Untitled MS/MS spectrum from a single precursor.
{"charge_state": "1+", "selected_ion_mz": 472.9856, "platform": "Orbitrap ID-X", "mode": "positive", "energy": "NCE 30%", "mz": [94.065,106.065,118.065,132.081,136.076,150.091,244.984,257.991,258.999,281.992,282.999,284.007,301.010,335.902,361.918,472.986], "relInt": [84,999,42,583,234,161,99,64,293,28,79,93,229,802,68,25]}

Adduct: [M+H]+
Neutral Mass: 471.9786
Precursor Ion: C21H19Br2N2O+
Formula: C21H18Br2N2O
Rdbe: 13
Class: Biphenyls and derivatives
Smiles: OC(CNc1ccccc1)Cn1c2ccc(Br)cc2c2cc(Br)ccc21
Name: P7C3
